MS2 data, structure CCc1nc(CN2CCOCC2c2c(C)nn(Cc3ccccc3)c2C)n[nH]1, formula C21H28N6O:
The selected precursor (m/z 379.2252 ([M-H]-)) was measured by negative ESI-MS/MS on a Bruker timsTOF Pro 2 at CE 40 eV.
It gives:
strong (>30%): 136.0645 109.0647 379.2263 [C21H27N6O-] 349.2156 [C20H25N6-] 240.1512 [C15H18N3-] 110.0721 [C5H8N3-] 151.0992 [C7H11N4-]
medium (5-30%): 171.0914 [C11H11N2-] 137.0824 [C6H9N4-] 193.1091 [C9H13N4O-] 227.1185 [C14H15N2O-] 228.1250 [C12H14N5-] 149.0955 165.0792 [C7H9N4O-] 95.0485
weak (<5%): 183.0924 [C12H11N2-] 185.1098 [C12H13N2-] 149.0823 [C7H9N4-]
Collision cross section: 195.0
